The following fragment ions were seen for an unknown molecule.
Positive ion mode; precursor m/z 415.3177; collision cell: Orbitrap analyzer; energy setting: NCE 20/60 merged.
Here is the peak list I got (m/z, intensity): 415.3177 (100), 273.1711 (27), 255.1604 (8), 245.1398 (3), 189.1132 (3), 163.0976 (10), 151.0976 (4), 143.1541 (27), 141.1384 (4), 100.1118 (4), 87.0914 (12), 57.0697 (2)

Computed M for [M+H]+: 415.3177 - 1.0073 = 414.3104
At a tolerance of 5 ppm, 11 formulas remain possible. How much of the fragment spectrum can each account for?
C23H38N6O -0.7 ppm, 100%
C15H40ClFN10 -1.4 ppm, 73%
C20H39FN6O2 -3.4 ppm, 51%
Note: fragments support C23H38N6O best. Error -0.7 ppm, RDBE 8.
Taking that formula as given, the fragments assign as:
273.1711 C15H21N4O+, loss of C8H18N2
255.1604 C15H19N4+, loss of C8H20N2O
163.0976 C8H11N4+, loss of C15H28N2O
143.1541 C8H19N2+, loss of C15H20N4O
87.0914 C4H11N2+, loss of C19H28N4O
Identified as CC(C)CN1CCN(C(=O)CCC2CCN(c3cc(NC4CC4)ncn3)CC2)CC1 (molecular formula C23H38N6O).
